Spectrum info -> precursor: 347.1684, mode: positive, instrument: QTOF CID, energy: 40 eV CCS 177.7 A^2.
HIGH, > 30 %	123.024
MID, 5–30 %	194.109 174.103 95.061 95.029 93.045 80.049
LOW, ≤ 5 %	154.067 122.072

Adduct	[M+H]+
Candidate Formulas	C18H20F2N4O (+1.8 ppm), C14H26ClF3N2O2 (-6.8 ppm), C20H23FO4 (+8.9 ppm), C18H25F3OS (+9.5 ppm); 58 CHNOPSFCl formulas within 10 ppm
Formula	C18H20F2N4O
Fragments	174.103 C10H12N3+, 154.067 C8H9FNO+, 123.024 C7H4FO+, 95.061 C5H7N2+, 95.029 C6H4F+, 93.045 C5H5N2+, 80.049 C5H6N+
Smiles	CN(CC1CC(F)CN1Cc1cncnc1)C(=O)c1ccc(F)cc1
